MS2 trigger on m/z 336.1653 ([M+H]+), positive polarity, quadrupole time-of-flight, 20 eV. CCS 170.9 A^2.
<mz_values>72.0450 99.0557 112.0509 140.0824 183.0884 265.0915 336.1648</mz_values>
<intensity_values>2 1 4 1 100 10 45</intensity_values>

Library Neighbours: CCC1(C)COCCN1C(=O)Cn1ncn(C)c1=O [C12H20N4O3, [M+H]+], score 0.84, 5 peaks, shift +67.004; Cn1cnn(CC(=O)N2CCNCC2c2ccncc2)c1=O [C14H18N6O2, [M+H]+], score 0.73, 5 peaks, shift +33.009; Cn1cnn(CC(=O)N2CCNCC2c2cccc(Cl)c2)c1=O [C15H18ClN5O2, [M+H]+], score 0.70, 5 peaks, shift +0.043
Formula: C13H20F3N5O2
Fragments: 265.0915 C9H12F3N4O2+, 183.0884 C7H11N4O2+, 112.0509 C4H6N3O+
Smiles: Cn1cnn(CC(=O)N2CCN(CC(F)(F)F)CC2(C)C)c1=O
